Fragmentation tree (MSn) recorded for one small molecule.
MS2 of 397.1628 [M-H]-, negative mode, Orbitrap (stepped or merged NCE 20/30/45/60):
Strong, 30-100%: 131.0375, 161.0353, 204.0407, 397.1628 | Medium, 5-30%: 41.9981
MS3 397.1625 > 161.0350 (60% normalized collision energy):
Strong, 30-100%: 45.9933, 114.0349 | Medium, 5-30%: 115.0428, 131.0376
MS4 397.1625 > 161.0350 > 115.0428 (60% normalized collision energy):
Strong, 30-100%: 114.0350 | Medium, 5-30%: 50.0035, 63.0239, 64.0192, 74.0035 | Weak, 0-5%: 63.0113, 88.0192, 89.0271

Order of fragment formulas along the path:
C19H21N6O4- -(C11H16N4O2)-> C8H5N2O2- -(NO2)-> C8H5N-
{"formula": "C19H22N6O4", "smiles": "Cc1[nH]ncc1CCCNC(=O)CCNC(=O)c1cc2cccc([N+](=O)[O-])c2[nH]1"}
